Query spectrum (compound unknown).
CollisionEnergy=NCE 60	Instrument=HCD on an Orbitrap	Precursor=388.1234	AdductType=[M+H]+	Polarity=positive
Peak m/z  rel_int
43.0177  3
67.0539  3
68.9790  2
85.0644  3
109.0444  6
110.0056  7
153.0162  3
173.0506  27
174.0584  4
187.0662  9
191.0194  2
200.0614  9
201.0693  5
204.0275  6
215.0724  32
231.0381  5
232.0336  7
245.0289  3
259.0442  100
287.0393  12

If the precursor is [M+H]+, then M = 388.1234 - 1.0073 = 387.1161 Da.
62 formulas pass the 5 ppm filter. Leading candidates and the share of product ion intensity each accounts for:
C11H26N5O4PS2 -0.7 ppm, 97%
C18H18FN5O2S -1.0 ppm, 100%
C15H16F3N5O4 +1.8 ppm, 96%
C11H18N9O5P -1.9 ppm, 94%
m/z 109.0444: C7H6F+ (C18H18FN5O2S); unassigned (C11H26N5O4PS2).
Taking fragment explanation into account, C18H18FN5O2S ranks highest (-1.0 ppm; RDBE 12).
Fragment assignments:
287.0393 C13H8FN4OS+, loss of C5H11NO
259.0442 C12H8FN4S+, loss of C6H11NO2
215.0724 C11H8FN4+, loss of C7H11NO2S
174.0584 C7H12NO2S+, loss of C11H7FN4
110.0056 C5H4NS+, loss of C13H15FN4O2
109.0444 C7H6F+, loss of C11H13N5O2S; fluorobenzyl
67.0539 C5H7+, loss of C13H12FN5O2S
Interpreted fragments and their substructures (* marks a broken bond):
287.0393 *C(=O)CSc1nnc2ccc(-c3ccc(F)cc3)nn12
259.0442 *CSc1nnc2ccc(-c3ccc(F)cc3)nn12
215.0724 *c1nnc2ccc(-c3ccc(F)cc3)nn12
174.0584 *SCC(=O)NCC1CCCO1
Output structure O=C(CSc1nnc2ccc(-c3ccc(F)cc3)nn12)NCC1CCCO1, formula C18H18FN5O2S.
Note: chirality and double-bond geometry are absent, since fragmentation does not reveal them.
